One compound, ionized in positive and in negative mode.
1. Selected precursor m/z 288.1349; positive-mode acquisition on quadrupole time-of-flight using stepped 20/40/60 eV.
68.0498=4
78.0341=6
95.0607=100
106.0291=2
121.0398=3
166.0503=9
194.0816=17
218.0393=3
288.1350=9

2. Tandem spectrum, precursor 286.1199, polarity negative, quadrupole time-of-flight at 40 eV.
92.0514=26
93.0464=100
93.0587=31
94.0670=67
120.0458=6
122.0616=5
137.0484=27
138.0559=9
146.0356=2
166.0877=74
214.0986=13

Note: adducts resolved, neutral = 287.1276 from 288.1349 as [M+H]+, 287.1272 from 286.1199 as [M-H]-.
Write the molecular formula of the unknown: C15H17N3O3. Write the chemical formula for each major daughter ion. from the [M-H]- precursor, 166.0877 C9H12NO2-, 137.0484 C7H7NO2-, 94.0670 C6H8N-, 93.0587 C6H7N-, 93.0464 C5H5N2-. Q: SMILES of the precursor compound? [nH]1c(C)c(C(=O)OCC)c(C)c1C(=O)Nc1cccnc1.
